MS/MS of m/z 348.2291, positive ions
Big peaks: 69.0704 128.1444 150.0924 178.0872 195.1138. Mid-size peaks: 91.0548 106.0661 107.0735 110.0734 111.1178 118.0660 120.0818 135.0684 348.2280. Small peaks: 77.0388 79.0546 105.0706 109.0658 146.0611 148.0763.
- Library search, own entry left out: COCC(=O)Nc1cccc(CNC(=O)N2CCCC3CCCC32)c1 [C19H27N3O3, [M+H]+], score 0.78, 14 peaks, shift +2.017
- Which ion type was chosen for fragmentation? [M+H]+
- Proposed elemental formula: C19H29N3O3
- Assign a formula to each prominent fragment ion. 195.1138 C10H15N2O2+; 178.0872 C10H12NO2+; 150.0924 C9H12NO+; 128.1444 C8H18N+; 120.0818 C8H10N+; 118.0660 C8H8N+; 111.1178 C8H15+; 69.0704 C5H9+
- Characteristic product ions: 91.0548 = benzyl/tropylium
- Calculate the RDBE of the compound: 7
- Which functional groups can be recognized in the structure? amide, methoxy, urea, benzene ring
- Report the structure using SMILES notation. COCC(=O)Nc1cccc(CNC(=O)NCC2CCC(C)CC2)c1
- MS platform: Bruker timsTOF Pro 2
- Which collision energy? stepped 20/40/60 eV
- CCS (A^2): 188.0
